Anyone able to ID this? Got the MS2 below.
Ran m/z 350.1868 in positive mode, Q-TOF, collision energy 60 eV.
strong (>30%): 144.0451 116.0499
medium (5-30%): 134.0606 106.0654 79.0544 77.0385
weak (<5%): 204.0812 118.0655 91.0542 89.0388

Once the [M+H]+ adduct is accounted for, M = 350.1868 - 1.0073 = 349.1795 Da.
Taking C21H23N3O2 from the 39 candidates at 10 ppm (+1.4 ppm error, RDBE 12).
The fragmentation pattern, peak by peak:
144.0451 C9H6NO+, loss of C12H18N2O
134.0606 C8H8NO+, loss of C13H16N2O
118.0655 C8H8N+, loss of C13H16N2O2
116.0499 C8H6N+, loss of C13H18N2O2
106.0654 C7H8N+, loss of C14H16N2O2
91.0542 C7H7+, loss of C14H17N3O2; benzyl/tropylium
89.0388 C7H5+, loss of C14H19N3O2
79.0544 C6H7+, loss of C15H17N3O2
77.0385 C6H5+, loss of C15H19N3O2; phenyl
Parts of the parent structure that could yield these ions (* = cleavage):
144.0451 *C(=O)c1ccc2[nH]ccc2c1
118.0655 *c1ccc2[nH]ccc2c1
116.0499 *c1ccc2[nH]ccc2c1
106.0654 *NCc1cccc(*)c1
The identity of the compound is CC(C)(C)NC(=O)c1cccc(CNC(=O)c2ccc3[nH]ccc3c2)c1, formula C21H23N3O2.
